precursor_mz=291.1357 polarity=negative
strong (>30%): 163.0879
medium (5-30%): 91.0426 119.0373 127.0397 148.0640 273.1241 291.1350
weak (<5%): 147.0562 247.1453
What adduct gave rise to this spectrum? [M-H]-. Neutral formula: C15H20N2O4. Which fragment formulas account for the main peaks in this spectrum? 163.0879 C9H11N2O-, 148.0640 C8H8N2O-, 91.0426 C6H5N-. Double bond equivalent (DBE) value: 7. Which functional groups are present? carboxylic acid, amide, benzene ring. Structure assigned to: 3-{[4-(dimethylcarbamoyl)phenyl]carbamoyl}-2,2-dimethylpropanoic acid. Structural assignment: CN(C)C(=O)c1ccc(NC(=O)CC(C)(C)C(=O)O)cc1. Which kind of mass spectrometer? Bruker timsTOF Pro 2. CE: stepped 20/40/60 eV. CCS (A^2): 177.5.
